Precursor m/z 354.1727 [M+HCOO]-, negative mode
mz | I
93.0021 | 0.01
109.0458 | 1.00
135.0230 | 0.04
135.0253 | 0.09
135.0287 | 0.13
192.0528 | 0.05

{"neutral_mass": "309.1740", "formula": "C17H24FNO3", "smiles": "CCOC1CC(O)(CNC(=O)Cc2cccc(F)c2)C1(C)C", "instrument": "Bruker timsTOF Pro 2", "collision_energy": "60 eV", "ccs": "186.8"}
